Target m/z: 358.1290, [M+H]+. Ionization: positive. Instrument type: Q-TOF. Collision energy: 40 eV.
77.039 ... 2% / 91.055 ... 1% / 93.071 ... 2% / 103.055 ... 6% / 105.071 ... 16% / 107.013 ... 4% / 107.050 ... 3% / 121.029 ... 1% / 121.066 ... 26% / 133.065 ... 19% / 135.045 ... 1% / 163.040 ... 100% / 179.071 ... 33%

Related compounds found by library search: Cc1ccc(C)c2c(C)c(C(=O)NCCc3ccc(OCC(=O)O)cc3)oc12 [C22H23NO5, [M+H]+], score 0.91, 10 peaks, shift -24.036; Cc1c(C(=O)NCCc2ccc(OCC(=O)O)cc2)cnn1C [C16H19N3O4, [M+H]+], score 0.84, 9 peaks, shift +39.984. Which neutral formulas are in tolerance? C20H23NOS2 (-1.1 ppm), C19H19NO6 (+1.4 ppm), C16H23NO6S (-8.1 ppm); 74 CHNOPSFCl formulas within 10 ppm. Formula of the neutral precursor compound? C19H19NO6. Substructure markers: 107.050 = hydroxybenzyl. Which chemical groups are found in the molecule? carboxylic acid, amide, benzene ring. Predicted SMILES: O=C(O)COc1ccc(CCNC(=O)c2cccc3c2OCCO3)cc1.
